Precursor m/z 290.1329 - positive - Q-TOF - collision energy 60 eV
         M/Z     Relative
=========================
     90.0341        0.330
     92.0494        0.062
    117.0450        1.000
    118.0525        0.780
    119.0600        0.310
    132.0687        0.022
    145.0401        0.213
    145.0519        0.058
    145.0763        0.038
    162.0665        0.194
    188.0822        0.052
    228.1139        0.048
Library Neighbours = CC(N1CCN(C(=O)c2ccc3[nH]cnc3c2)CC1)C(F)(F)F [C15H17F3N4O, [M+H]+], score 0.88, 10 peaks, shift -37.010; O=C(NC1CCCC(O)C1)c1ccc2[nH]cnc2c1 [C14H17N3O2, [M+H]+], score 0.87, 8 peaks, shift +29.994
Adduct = [M+H]+
Neutral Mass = 289.1249
Formula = C15H19N3OS
Precursor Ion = C15H20N3OS+
Name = N-[3-(ethylsulfanyl)cyclopentyl]-1H-1,3-benzodiazole-5-carboxamide
Smiles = C1C(NC(=O)c2ccc3[nH]cnc3c2)CCC1SCC
